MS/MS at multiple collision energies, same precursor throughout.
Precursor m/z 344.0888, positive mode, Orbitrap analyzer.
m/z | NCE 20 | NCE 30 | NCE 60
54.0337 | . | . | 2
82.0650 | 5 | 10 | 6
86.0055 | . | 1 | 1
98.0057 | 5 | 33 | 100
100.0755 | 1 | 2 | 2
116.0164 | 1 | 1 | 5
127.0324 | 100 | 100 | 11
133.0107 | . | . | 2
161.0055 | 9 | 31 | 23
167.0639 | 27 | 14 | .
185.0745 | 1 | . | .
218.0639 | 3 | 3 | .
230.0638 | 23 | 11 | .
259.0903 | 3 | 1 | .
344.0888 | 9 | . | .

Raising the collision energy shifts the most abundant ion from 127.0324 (C5H7N2S+) to 98.0057 (C4H4NS+).
{"adduct": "[M+H]+", "fragments": "230.0638 C13H12NOS+; 167.0639 C8H11N2S+; 161.0055 C9H5OS+; 127.0324 C5H7N2S+; 98.0057 C4H4NS+; 82.0650 C5H8N+", "formula": "C17H17N3OS2", "smiles": "O=C(NCC1CCN1Cc1nccs1)c1csc2ccccc12"}
